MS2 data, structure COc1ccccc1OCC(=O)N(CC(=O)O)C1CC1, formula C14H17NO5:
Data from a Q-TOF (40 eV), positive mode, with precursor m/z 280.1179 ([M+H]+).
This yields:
strong (>30%): 122.0370
medium (5-30%): 77.0395 109.0655 121.0295 137.0605
weak (<5%): 79.0550 100.0761 107.0504 109.0293 128.0716
